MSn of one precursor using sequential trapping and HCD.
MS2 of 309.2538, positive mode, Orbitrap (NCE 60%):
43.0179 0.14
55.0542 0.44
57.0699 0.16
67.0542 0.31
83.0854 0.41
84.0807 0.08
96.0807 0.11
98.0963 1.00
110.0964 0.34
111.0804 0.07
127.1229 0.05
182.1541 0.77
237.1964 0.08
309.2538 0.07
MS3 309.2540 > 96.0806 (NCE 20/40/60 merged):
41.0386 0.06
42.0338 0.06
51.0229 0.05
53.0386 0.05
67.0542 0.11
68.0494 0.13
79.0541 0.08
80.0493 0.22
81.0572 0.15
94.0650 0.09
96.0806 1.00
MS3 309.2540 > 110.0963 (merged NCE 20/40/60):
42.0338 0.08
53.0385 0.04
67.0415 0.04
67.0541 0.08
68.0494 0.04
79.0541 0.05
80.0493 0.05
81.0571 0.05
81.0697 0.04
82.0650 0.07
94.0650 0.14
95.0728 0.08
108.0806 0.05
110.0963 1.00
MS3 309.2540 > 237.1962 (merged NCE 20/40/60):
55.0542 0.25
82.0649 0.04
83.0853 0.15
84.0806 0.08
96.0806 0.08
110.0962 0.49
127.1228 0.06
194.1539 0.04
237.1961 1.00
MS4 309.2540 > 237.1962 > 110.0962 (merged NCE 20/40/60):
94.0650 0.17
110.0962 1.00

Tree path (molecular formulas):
C18H33N2O2+ -(C12H23NO2)-> C6H10N+
C18H33N2O2+ -(C11H21NO2)-> C7H12N+
C18H33N2O2+ -(C4H8O)-> C14H25N2O+ -(C7H13NO)-> C7H12N+
Selected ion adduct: [M+H]+. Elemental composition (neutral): C18H32N2O2. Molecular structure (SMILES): O=C(CC1CCCC1)NCC1CCN(C2CCOCC2)CC1.
